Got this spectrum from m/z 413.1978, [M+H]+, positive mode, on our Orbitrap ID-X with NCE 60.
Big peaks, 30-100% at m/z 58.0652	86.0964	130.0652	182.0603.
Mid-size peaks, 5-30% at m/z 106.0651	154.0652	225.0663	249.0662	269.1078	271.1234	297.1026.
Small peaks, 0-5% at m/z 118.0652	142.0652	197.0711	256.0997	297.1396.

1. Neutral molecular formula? C25H24N4O2
2. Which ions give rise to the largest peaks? 297.1026 C20H13N2O+; 269.1078 C19H13N2+; 249.0662 C15H9N2O2+; 225.0663 C13H9N2O2+; 154.0652 C11H8N+; 130.0652 C9H8N+; 86.0964 C5H12N+; 58.0652 C3H8N+
3. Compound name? bisindolylmaleimide i
4. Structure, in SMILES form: CN(C)CCCn1cc(C2=C(c3c[nH]c4ccccc34)C(=O)NC2=O)c2ccccc21
